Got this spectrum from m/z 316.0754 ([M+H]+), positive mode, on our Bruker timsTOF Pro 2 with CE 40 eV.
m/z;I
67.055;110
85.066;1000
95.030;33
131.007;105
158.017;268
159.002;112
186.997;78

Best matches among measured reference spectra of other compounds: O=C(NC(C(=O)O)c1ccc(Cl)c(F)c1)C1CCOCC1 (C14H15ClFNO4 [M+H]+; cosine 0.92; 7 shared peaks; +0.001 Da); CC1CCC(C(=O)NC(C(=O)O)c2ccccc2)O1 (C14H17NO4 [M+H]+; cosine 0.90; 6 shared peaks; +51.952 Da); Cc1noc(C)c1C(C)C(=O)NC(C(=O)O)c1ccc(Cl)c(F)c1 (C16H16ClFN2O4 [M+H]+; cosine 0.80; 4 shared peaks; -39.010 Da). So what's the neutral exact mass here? 315.0674. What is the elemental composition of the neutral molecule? C14H15ClFNO4. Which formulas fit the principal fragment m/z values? 159.002 C7H5ClFO+; 158.017 C7H6ClFN+; 85.066 C5H9O+. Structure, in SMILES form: O=C(NC(C(=O)O)c1ccc(Cl)c(F)c1)C1CCCCO1.
